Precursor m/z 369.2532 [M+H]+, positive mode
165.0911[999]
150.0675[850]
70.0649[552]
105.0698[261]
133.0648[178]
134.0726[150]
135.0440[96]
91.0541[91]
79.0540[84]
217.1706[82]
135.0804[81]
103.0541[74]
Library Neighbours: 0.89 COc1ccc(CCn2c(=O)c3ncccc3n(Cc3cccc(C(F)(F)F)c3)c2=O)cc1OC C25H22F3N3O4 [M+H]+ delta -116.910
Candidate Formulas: C23H32N2O2 (-1.2 ppm), C14H34FN6O2P (-1.5 ppm), C18H32F4N2O (+2.3 ppm), C18H35F3N2S (-3.8 ppm), C17H38Cl2N4 (-3.9 ppm); 15 CHNOPSFCl formulas within 5 ppm
Formula: C23H32N2O2
Diagnostic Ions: 91.0541 = benzyl/tropylium
Rdbe: 9
Name: Cutamesine
Smiles: COc1ccc(CCN2CCN(CCCc3ccccc3)CC2)cc1OC
Instrument: Orbitrap ID-X
Collision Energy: NCE 60%
